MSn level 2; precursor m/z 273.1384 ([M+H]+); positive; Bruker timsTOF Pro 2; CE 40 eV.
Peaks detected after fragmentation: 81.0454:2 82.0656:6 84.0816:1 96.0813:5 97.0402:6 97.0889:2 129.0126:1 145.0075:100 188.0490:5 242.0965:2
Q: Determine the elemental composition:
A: C11H20N4O2S
Q: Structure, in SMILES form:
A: CNCC1CCCN(S(=O)(=O)c2cnn(C)c2)C1
